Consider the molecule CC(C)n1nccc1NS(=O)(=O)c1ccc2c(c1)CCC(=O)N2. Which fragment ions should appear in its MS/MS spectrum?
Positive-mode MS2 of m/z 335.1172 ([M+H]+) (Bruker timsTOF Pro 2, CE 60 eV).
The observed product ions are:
118.0658 100 = C8H8N+
119.0733 63 = C8H9N+
91.0547 38 = C7H7+
92.0622 31 = C7H8+
200.0821 31
134.0608 28 = C8H8NO+
172.0848 26
83.0480 25
117.0577 24 = C8H7N+
104.0500 23 = C7H6N+
146.0609 22 = C9H8NO+
106.0662 17 = C7H8N+
CCS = 182.2
